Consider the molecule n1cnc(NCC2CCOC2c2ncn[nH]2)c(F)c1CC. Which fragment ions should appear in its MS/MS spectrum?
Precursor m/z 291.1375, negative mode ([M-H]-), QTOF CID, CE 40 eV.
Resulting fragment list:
strong (>30%): 140.062
medium (5-30%): 108.057 120.057 125.039
weak (<5%): 105.033
Ion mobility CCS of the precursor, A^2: 169.8
